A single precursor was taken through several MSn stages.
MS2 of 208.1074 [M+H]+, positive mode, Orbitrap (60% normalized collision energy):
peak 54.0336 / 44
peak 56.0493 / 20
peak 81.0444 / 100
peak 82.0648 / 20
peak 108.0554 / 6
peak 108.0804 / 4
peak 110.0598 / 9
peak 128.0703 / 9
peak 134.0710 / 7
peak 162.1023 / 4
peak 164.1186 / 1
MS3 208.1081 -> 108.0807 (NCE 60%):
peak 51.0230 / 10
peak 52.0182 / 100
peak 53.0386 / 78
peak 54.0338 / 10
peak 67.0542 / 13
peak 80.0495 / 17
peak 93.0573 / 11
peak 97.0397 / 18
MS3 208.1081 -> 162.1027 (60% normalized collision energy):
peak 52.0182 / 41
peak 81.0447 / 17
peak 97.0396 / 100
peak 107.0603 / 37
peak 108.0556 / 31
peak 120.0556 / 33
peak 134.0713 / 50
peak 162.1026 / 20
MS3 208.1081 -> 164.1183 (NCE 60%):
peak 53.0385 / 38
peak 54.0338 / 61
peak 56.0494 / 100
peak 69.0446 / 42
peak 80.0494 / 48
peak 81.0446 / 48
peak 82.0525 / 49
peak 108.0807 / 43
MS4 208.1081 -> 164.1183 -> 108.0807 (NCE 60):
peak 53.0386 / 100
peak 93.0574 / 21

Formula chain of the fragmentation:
C10H14N3O2+ -(CH2O2)-> C9H12N3+
C10H14N3O2+ -(CO2)-> C9H14N3+ -(C2H4N2)-> C7H10N+
Deduce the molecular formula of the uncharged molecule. C10H13N3O2
2D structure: O=C(O)C1CCCN(c2cnccn2)C1
Common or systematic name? 1-(Pyrazin-2-yl)piperidine-3-carboxylic acid
